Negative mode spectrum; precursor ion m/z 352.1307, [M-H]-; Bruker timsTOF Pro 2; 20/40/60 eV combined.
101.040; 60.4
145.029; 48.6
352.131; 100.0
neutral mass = 353.1376
candidate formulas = C19H19N3O4 (+1.2 ppm), C11H23F4N3O3S (-4.7 ppm), C11H24ClN7O2S (-5.9 ppm), C18H22F2NO2P (+6.7 ppm), C13H24ClN3O6 (+7.4 ppm); 68 CHNOPSFCl formulas within 10 ppm
formula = C19H19N3O4
smiles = CCn1nccc1C1OCCC1NC(=O)c1coc(=O)c2ccccc12
